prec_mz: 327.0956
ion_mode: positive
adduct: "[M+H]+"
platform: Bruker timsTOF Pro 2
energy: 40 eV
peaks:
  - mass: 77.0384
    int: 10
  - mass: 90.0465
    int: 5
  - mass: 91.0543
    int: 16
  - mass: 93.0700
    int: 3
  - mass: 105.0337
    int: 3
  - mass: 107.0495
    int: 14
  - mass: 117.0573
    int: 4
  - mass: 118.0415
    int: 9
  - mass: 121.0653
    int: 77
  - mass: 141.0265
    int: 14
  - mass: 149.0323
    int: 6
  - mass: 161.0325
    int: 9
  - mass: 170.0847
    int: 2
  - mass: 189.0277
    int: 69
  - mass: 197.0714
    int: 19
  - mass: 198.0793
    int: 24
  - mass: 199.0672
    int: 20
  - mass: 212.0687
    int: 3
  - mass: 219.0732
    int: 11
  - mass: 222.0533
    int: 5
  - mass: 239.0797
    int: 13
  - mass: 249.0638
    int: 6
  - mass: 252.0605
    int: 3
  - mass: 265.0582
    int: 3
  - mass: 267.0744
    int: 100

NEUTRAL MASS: 326.0878
PRECURSOR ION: C15H14F3N2O3+
FRAGMENTS: 267.0744 C13H10F3N2O+; 198.0793 C12H10N2O+; 197.0714 C12H9N2O+; 189.0277 C7H4F3N2O+; 121.0653 C8H9O+; 107.0495 C7H7O+; 91.0543 C7H7+; 77.0384 C6H5+
DIAGNOSTIC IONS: 91.0543 = benzyl/tropylium, 77.0384 = phenyl
FORMULA: C15H13F3N2O3
RDBE: 9
GROUPS: amide; methoxy; benzene ring; pyridine; trifluoromethyl
SMILES: COC(C(=O)Nc1cc(C(F)(F)F)c[nH]c1=O)c1ccccc1
